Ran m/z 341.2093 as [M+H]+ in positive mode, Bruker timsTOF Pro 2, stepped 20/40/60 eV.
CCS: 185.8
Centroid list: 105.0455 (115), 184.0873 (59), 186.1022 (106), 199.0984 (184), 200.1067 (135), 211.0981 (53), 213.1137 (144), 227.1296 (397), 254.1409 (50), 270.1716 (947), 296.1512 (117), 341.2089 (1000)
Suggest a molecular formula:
C18H24N6O
Output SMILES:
CCNC(=O)N1CCN(c2nc(-c3ccncc3)nc(C)c2C)CC1
Q: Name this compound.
4-[5,6-dimethyl-2-(pyridin-4-yl)pyrimidin-4-yl]-N-ethylpiperazine-1-carboxamide
